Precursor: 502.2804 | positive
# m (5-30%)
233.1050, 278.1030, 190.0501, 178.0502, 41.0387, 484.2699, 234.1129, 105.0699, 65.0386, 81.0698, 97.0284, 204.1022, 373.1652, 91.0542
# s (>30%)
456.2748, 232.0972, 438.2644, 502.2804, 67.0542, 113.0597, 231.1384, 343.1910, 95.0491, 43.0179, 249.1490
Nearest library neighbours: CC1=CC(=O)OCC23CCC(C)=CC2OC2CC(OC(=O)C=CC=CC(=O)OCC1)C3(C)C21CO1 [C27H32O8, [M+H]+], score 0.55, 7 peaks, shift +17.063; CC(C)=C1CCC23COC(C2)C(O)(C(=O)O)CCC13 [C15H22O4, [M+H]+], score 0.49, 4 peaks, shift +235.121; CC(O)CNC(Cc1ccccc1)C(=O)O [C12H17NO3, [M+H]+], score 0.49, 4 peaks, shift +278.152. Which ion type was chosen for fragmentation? [M+H]+. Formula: C28H39NO7. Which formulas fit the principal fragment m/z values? 456.2748 C27H38NO5+; 438.2644 C27H36NO4+; 343.1910 C21H27O4+; 232.0972 C13H14NO3+; 231.1384 C15H19O2+; 113.0597 C6H9O2+; 95.0491 C6H7O+; 67.0542 C5H7+. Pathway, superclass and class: Terpenoids; Pseudoalkaloids. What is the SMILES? CC(C)C(C(=O)O)N1Cc2c(cc(O)c3c2OC2(C3)C(C)CCC3C(C)(C)C(O)C(O)CC32C)C1=O. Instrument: Orbitrap ID-X, MSn scans merged into one pseudo-MS2. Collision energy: stepped or merged NCE 20/30/40/60.
